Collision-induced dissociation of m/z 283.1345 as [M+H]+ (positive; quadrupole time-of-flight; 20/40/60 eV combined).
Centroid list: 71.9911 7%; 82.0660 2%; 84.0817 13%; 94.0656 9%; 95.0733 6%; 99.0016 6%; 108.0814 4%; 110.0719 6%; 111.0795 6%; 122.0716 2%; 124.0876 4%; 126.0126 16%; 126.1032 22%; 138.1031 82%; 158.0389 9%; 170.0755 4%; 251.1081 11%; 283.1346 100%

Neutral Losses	CH4O (methanol) to 251.1081
Formula	C11H18N6OS
Groups	methoxy, aniline nitrogen
Smiles	Cn1c(CNc2nc(COC)ns2)nnc1C(C)C
